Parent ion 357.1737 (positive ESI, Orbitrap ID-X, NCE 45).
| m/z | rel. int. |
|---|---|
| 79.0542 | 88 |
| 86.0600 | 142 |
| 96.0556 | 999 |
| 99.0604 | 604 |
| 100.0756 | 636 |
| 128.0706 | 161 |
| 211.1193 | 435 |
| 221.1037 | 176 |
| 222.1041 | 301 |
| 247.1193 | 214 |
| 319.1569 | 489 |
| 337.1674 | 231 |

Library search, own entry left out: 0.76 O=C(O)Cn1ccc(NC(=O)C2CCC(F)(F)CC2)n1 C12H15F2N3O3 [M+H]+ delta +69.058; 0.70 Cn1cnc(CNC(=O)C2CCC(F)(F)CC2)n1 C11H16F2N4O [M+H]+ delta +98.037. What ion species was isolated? [M+H]+. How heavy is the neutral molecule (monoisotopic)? 356.1660. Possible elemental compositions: C18H26ClFN2O2 (-0.7 ppm), C16H22F2N4O3 (+1.2 ppm), C13H27Cl2FN6 (+1.7 ppm), C14H24F4N4S (+1.8 ppm), C13H23F3N4O4 (-2.0 ppm); 29 CHNOPSFCl formulas within 5 ppm. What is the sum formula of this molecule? C16H22F2N4O3. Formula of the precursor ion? C16H23F2N4O3+. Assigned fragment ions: 100.0756 C5H10NO+; 99.0604 C6H8F+; 96.0556 C4H6N3+. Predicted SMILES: O=C(Cn1ccc(NC(=O)C2CCC(F)(F)CC2)n1)N1CCOCC1.
